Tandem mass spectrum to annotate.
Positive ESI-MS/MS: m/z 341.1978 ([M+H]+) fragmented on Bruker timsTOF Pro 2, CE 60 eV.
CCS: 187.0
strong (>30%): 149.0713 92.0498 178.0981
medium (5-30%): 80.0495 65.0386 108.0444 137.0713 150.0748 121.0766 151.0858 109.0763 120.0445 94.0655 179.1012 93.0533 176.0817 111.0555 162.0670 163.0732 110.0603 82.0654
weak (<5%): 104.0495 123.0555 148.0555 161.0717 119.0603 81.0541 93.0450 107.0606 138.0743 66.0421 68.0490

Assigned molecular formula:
C19H24N4O2
Substance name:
2-{3-methyl-4-oxo-3H,4H,5H,6H,7H,8H-pyrido[3,4-d]pyrimidin-7-yl}-N-(2,4,6-trimethylphenyl)acetamide
Structure, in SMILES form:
Cc1cc(C)c(NC(=O)CN2CCc3c(ncn(C)c3=O)C2)c(C)c1
